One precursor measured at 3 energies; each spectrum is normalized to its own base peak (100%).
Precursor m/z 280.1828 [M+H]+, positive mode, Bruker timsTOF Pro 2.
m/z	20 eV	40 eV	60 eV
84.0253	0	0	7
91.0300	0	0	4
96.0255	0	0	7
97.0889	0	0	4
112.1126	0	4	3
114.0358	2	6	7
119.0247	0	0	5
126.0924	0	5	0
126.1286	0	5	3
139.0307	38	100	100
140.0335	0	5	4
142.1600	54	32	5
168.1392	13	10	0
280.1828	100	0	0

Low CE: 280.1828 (C15H23FN3O+) most intense. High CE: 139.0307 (C6H4FN2O+) most intense.
Main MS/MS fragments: 168.1392 C10H18NO+; 142.1600 C9H20N+; 139.0307 C6H4FN2O+. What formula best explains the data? C15H22FN3O. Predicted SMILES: c1(F)cnccc1NC(=O)N1CCC(C(C)(C)C)CC1.
